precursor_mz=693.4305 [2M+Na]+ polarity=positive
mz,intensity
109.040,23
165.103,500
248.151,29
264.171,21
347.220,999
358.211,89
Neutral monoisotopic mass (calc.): 335.2209
Which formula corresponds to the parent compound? C18H29N3O3
Assign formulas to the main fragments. 358.211 C18H29N3NaO3+; 165.103 C9H13N2O+
Compound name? 4-{1-[(5-tert-butyl-1,3-oxazol-2-yl)methyl]piperidine-3-carbonyl}morpholine
Annotation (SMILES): CC(C)(C)c1cnc(CN2CCCC(C(=O)N3CCOCC3)C2)o1
Which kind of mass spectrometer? Bruker timsTOF Pro 2
Energy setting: stepped 20/40/60 eV
CCS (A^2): 259.9
